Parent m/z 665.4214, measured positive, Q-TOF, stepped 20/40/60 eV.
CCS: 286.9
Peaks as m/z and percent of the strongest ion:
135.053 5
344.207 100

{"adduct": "[2M+Na]+", "formula": "C16H27N5O2", "smiles": "NCCn1cc(C(=O)N2CCC(OCC3CCCC3)CC2)nn1"}
